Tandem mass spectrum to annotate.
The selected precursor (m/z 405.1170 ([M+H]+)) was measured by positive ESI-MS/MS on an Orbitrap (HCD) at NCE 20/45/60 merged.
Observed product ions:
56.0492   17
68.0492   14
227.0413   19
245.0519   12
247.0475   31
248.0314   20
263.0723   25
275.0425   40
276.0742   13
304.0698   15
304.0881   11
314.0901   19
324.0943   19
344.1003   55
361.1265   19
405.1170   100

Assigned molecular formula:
C19H15F3N4O3
Which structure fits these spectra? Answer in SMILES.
NC1CCN(c2nc3c(cc2F)c(=O)c(C(=O)O)cn3-c2ccc(F)cc2F)C1
Compound:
Tosufloxacin
